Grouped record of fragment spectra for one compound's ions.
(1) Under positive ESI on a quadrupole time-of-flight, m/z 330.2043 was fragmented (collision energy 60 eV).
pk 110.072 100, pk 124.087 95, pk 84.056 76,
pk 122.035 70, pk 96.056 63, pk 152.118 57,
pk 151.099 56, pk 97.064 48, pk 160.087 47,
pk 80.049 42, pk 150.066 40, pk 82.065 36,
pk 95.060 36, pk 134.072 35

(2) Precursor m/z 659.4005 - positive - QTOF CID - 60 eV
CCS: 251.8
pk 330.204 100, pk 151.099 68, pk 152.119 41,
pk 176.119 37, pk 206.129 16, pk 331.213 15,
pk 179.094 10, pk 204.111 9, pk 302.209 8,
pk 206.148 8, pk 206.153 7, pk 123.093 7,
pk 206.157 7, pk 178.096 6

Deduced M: 329.1970 from 330.2043 as [M+H]+; 329.1966 from 659.4005 as [2M+H]+.
Q: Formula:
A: C16H23N7O
Q: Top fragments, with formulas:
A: from the [2M+H]+ precursor, 330.204 C16H24N7O+; 206.129 C11H16N3O+; 176.119 C10H14N3+; 152.119 C8H14N3+; 151.099 C7H11N4+
Q: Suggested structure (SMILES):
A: CCn1nc(NC(=O)C2Cn3c(C)nnc3CN2C)cc1C1CC1
